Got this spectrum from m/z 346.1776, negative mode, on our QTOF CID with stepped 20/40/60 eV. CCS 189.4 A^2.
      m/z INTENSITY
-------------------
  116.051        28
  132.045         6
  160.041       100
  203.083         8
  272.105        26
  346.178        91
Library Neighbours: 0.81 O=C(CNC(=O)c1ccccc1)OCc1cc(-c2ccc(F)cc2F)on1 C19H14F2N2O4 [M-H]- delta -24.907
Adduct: [M-H]-
Candidate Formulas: C10H27ClFN7O3 (+0.2 ppm), C18H25N3O4 (+1.1 ppm), C15H26FN3O5 (-2.2 ppm), C19H21N7 (-2.8 ppm), C14H21N9O2 (+8.8 ppm); 34 CHNOPSFCl formulas within 10 ppm
Formula: C18H25N3O4
Precursor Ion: C18H24N3O4-
Smiles: CC(C)COC(=O)N1CCN(C(=O)CNC(=O)c2ccccc2)CC1
Name: 2-methylpropyl 4-[2-(phenylformamido)acetyl]piperazine-1-carboxylate
